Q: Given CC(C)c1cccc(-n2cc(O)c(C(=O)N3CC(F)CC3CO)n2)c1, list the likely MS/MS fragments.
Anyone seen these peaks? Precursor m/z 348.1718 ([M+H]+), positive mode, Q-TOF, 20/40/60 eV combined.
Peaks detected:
Abundant: 102.0716; 229.0979; 348.1720. Less abundant: 91.0544; 119.0859; 120.0828. Low abundance: 82.0652; 104.0498; 130.0655; 131.0732; 132.0451; 146.0970; 214.0744; 330.1615.
